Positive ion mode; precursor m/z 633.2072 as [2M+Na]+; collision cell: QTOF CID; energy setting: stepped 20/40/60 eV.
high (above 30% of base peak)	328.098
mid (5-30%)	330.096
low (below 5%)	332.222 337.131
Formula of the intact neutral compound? C16H19NO3S. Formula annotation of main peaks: 328.098 C16H19NNaO3S+.
